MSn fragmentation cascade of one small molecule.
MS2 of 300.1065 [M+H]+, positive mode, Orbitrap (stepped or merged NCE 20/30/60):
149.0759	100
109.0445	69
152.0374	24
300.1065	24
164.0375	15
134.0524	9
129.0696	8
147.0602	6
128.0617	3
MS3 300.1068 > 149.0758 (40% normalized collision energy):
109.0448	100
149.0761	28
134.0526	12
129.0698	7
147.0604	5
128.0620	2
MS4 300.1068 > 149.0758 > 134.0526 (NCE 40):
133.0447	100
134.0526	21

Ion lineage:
C14H19FNO3S+ -(C4H9NO3S)-> C10H10F+ -(CH3)-> C9H7F+
{"formula": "C14H18FNO3S", "smiles": "CCS(=O)(=O)CC(=O)N1CCCC1c1cccc(F)c1", "name": "2-(ethanesulfonyl)-1-[2-(3-fluorophenyl)pyrrolidin-1-yl]ethan-1-one"}
